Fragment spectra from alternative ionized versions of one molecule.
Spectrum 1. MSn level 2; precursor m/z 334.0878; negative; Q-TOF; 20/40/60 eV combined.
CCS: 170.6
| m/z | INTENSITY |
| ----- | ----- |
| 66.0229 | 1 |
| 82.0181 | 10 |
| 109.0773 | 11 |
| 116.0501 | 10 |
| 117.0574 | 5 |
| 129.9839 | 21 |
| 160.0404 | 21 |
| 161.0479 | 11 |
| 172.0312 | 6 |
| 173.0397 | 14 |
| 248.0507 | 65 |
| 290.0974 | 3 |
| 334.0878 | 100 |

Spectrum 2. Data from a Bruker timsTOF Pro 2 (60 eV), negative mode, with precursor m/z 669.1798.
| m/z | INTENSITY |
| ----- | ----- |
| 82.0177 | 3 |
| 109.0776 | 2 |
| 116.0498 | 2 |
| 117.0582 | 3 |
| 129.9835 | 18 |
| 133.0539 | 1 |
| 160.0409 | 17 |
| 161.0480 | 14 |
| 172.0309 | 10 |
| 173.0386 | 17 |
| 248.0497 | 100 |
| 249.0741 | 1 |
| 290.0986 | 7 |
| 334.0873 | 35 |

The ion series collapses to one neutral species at 335.0951 from 334.0878 as [M-H]-, 335.0935 from 669.1798 as [2M-H]-.
Q: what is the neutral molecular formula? C15H17N3O4S. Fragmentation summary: from the [M-H]- precursor, 248.0507 C11H10N3O2S-; 161.0479 C9H7NO2-; 160.0404 C9H6NO2-; 129.9839 C3H2N2O2S-; 109.0773 C6H9N2-. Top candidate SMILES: c12cccc(C(=O)O)c1CCN2S(=O)(=O)c1cn(C(C)C)cn1.
